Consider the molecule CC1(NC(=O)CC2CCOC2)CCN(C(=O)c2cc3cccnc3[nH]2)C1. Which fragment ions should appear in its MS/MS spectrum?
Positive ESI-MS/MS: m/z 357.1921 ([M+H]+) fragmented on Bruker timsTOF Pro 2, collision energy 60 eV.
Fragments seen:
145.040 (100), 117.045 (73), 90.034 (15), 84.081 (13), 69.033 (4)
Ion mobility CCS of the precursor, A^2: 181.2
